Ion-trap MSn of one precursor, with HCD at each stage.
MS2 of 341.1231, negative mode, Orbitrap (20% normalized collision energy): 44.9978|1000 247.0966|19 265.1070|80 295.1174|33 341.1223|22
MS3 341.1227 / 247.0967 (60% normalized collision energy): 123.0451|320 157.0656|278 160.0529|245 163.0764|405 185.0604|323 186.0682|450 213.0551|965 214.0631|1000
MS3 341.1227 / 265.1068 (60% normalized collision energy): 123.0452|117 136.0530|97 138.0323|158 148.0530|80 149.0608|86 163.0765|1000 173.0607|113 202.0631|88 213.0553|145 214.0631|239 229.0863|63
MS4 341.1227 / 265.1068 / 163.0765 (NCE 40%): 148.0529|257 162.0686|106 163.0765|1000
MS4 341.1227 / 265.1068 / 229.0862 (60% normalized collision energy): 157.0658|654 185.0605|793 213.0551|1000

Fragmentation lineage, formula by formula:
C16H21O8-, minus C2H6O4 gives C14H15O4-
C16H21O8-, minus C2H4O3 gives C14H17O5-, minus C4H6O3 gives C10H11O2-
C16H21O8-, minus C2H4O3 gives C14H17O5-, minus H4O2 gives C14H13O3-
Q: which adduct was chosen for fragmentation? [M+HCOO]-. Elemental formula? C15H20O6. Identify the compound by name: Deoxynivalenol. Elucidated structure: C12(C)CC(O)C(OC3C=C(C)C(=O)C(O)C31CO)C21CO1. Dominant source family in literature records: Nectriaceae.
